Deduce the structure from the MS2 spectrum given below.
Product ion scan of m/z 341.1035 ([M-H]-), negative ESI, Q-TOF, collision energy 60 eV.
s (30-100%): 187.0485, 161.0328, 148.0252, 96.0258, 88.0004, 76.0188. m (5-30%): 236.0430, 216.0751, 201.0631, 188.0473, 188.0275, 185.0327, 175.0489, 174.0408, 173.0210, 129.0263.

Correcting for [M-H]-, the parent compound comes out at 341.1035 + 1.0073 = 342.1108 Da.
Accurate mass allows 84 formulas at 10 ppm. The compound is C15H14F4N4O (+1.2 ppm, 9 rings plus double bonds).
Key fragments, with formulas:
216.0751 C9H9F3N3-, loss of C6H4FNO
201.0631 C9H8F3N2-, loss of C6H5FN2O
187.0485 C8H6F3N2-, loss of C7H7FN2O
175.0489 C7H6F3N2-, loss of C8H7FN2O
174.0408 C7H5F3N2-, loss of C8H8FN2O
161.0328 C6H4F3N2-, loss of C9H9FN2O
148.0252 C5H3F3N2-, loss of C10H10FN2O
96.0258 C5H3FN-, loss of C10H10F3N3O
76.0188 C5H2N-, loss of C10H11F4N3O
Interpreted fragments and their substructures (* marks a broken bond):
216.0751 *N1CCCC(c2ncc(C(F)(F)F)[nH]2)C1
201.0631 *CCCC(C*)c1ncc(C(F)(F)F)[nH]1
148.0252 *C(*)c1ncc(C(F)(F)F)[nH]1
96.0258 *c1ccncc1F
Conclusion: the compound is O=C(c1ccncc1F)N1CCCC(c2ncc(C(F)(F)F)[nH]2)C1, formula C15H14F4N4O.
